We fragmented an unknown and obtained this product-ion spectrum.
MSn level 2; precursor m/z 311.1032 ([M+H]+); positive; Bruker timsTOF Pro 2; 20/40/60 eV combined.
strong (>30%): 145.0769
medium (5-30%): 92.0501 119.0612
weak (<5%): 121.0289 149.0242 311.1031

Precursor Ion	C17H15N2O4+
Formula	C17H14N2O4
Smiles	Cc1ccc2nc(COC(=O)c3ccc4c(c3)OCO4)cn2c1
